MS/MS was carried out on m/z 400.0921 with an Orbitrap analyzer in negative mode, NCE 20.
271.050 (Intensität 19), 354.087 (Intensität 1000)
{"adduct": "[M+HCOO]-", "neutral_mass": "355.0944", "formula": "C16H13F4N3O2", "smiles": "NC1(C(=O)Nc2ccc(Oc3ccc(C(F)(F)F)cn3)c(F)c2)CC1"}
